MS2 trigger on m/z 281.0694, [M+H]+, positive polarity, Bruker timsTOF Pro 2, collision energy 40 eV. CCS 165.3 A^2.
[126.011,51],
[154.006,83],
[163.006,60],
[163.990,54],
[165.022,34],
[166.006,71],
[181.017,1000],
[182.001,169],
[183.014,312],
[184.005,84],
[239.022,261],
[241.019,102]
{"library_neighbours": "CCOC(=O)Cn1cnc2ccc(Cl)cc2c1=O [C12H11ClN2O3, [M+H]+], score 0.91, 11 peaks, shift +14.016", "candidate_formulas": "C14H8F4N2 (-0.8 ppm), C13H13ClN2O3 (+2.3 ppm), C9H11F3N4OS (+5.6 ppm), C12H10F2N4S (+9.6 ppm), C7H11F2N6O2P (-10.0 ppm); 44 CHNOPSFCl formulas within 10 ppm", "formula": "C13H13ClN2O3", "precursor_ion": "C13H14ClN2O3+", "neutral_losses": "C3H6 (propene) to 239.022", "smiles": "CC(C)OC(=O)Cn1cnc2ccc(Cl)cc2c1=O"}
